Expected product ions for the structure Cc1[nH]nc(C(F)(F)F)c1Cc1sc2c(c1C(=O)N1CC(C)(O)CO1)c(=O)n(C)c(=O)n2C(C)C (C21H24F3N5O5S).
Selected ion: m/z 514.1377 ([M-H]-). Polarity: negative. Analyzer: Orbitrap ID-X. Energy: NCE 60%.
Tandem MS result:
INTERMEDIATE: 178.0376, 181.0071, 223.0547 [C10H11N2O2S-], 273.0443, 302.0262, 324.0584, 327.0152, 339.0138, 341.0303, 342.0386. DOMINANT: 149.0329 [C5H4F3N2-].
